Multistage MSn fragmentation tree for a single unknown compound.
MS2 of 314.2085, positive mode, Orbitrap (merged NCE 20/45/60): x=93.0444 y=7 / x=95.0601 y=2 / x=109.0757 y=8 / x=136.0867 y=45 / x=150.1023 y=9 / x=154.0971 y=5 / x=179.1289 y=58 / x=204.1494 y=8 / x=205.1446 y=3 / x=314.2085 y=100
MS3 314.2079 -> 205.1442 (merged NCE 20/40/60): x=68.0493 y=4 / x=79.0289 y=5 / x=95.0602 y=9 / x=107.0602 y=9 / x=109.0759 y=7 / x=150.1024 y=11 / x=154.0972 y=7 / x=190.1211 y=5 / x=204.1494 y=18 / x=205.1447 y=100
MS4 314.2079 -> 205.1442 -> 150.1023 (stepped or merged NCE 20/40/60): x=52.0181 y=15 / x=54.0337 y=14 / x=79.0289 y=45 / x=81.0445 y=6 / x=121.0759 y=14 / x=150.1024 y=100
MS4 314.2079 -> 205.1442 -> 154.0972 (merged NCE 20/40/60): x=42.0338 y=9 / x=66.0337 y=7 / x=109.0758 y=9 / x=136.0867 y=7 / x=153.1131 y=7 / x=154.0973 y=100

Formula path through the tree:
C16H24N7+ -(C5H7N3)-> C11H17N4+ -(C3H5N)-> C8H12N3+
{"adduct": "[M+H]+", "formula": "C16H23N7", "smiles": "Cc1cc(N(C)C)nc(N2CCN(c3nccnc3C)CC2)n1"}
